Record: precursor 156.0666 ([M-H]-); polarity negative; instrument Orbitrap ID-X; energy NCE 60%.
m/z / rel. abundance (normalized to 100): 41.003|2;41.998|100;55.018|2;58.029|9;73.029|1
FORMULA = C7H11NO3
GROUPS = carboxylic acid, lactam
SMILES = CC(C(=O)O)C1CCC(=O)N1
